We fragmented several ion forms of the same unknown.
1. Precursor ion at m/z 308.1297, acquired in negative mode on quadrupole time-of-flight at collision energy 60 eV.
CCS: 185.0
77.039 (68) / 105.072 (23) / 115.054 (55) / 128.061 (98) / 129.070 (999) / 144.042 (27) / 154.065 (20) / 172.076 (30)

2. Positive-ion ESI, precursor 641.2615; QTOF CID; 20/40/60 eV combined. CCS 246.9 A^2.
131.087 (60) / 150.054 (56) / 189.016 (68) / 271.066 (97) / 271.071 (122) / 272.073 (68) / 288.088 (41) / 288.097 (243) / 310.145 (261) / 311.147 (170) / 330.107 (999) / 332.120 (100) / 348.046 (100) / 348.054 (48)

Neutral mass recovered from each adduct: 309.1370 from 308.1297 as [M-H]-; 309.1361 from 641.2615 as [2M+Na]+.
1. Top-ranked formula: C19H19NO3
2. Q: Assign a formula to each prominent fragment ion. from the [M-H]- precursor, 172.076 C11H10NO-; 129.070 C10H9-; 128.061 C10H8-; 115.054 C9H7-; 77.039 C6H5-
3. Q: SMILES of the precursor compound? Cc1cccc(C2(C(=O)NCc3ccc(C(=O)O)cc3)CC2)c1
4. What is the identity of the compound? 4-({[1-(3-methylphenyl)cyclopropyl]formamido}methyl)benzoic acid
